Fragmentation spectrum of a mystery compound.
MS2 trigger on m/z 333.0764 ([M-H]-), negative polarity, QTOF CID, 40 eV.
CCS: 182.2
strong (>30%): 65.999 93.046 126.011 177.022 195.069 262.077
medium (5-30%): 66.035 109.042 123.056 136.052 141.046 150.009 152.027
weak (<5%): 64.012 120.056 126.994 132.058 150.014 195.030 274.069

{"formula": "C15H15ClN4O3", "smiles": "O=C(O)c1cc(C(=O)N2CCN(c3cccc(Cl)c3)CC2)n[nH]1"}
